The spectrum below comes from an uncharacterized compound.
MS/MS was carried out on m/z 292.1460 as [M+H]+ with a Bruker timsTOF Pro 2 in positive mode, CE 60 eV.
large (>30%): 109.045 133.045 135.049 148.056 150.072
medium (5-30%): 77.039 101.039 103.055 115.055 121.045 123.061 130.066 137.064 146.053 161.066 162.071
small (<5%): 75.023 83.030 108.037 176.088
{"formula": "C15H18FN3O2", "smiles": "Cc1nonc1CN1CC(C)OC(c2ccc(F)cc2)C1"}
